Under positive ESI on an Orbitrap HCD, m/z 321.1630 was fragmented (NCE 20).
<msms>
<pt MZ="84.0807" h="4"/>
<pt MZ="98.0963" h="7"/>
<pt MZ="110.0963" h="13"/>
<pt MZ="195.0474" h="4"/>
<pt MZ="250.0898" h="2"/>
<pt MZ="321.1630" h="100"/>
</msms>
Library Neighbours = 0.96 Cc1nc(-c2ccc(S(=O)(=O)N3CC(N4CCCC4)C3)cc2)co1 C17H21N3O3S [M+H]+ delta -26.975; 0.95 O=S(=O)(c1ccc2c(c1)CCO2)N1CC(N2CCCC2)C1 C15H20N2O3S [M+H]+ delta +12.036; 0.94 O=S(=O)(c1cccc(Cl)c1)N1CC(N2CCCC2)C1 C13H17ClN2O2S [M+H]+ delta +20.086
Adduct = [M+H]+
Neutral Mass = 320.1558
Formula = C17H24N2O2S
Fragments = 195.0474 C10H11O2S+, 110.0963 C7H12N+, 98.0963 C6H12N+, 84.0807 C5H10N+
Smiles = C1CCN(C2CN(S(=O)(=O)c3ccc4c(c3)CCCC4)C2)C1
